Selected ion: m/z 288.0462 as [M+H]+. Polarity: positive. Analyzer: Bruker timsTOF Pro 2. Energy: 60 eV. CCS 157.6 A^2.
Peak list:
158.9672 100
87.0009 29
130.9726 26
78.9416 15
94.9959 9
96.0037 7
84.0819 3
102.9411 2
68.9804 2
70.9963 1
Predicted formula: C12H14ClNO3S
Substructures: carboxylic acid; amide; piperidine; thiophene; aryl chloride
Report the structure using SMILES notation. Cc1csc(C(=O)N2CCCCC2C(=O)O)c1Cl
